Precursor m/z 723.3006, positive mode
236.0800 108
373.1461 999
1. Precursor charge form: [2M+Na]+
2. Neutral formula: C17H20F2N4O2
3. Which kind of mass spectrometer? Bruker timsTOF Pro 2
4. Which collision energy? 60 eV
5. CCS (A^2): 255.4
